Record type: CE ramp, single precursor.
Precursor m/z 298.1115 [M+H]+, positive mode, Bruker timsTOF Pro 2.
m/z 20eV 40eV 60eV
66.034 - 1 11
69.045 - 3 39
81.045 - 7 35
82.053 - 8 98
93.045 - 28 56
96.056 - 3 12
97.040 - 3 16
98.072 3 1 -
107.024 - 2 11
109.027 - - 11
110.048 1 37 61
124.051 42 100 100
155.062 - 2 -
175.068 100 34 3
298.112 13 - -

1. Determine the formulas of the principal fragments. 175.068 C7H9F2N2O+; 107.024 C5H3N2O+; 96.056 C4H6N3+; 93.045 C5H5N2+; 82.053 C4H6N2+; 81.045 C4H5N2+; 69.045 C3H5N2+; 66.034 C4H4N+
2. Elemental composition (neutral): C12H13F2N5O2
3. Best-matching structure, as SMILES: Cn1cc(NC(=O)Nc2cccc(OCC(F)F)n2)cn1
